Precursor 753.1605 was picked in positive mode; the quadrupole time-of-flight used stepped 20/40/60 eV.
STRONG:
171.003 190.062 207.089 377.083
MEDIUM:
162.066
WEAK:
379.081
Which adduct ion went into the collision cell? [2M+H]+
Suggest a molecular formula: C17H17ClN4O2S
What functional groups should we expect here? amide; thiophene; pyrazole; pyrimidine; aryl chloride
Compound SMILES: Cc1[nH]c2ccnn2c(=O)c1CC(=O)NC1CCCc2sc(Cl)cc21
